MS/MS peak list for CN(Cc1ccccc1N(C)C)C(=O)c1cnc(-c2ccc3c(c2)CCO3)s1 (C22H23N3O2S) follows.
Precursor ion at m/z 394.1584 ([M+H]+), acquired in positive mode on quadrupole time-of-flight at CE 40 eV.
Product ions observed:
134.0970:999 230.0276:92 202.0327:58 118.0656:49 119.0732:46 91.0543:28
CCS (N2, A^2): 201.3
